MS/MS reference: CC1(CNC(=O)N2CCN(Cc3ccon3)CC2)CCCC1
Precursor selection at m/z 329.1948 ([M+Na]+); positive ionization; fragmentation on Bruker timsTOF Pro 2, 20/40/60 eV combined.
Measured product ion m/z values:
{"msms": [[329.195, 38, "C16H26N4NaO2+"], [238.192, 100, "C13H24N3O+"], [99.093, 52, "C5H11N2+"], [84.069, 5, "C4H8N2+"], [70.066, 12, "C4H8N+"]]}
Collision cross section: 177.8
